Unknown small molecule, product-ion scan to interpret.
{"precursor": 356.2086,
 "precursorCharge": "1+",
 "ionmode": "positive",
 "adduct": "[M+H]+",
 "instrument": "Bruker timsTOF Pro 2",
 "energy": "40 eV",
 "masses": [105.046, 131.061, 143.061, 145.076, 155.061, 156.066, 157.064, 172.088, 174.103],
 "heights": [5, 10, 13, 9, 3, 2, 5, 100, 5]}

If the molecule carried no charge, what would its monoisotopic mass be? 355.2008
What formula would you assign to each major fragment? 174.103 C10H12N3+; 172.088 C10H10N3+; 155.061 C10H7N2+; 145.076 C9H9N2+; 143.061 C9H7N2+; 131.061 C8H7N2+; 105.046 C6H5N2+
Peak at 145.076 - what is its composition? C9H9N2+
Candidate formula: C19H25N5O2
Report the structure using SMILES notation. Cn1cc(CN2CCN(C(=O)C3CCCO3)CC2)c(-c2cccnc2)n1
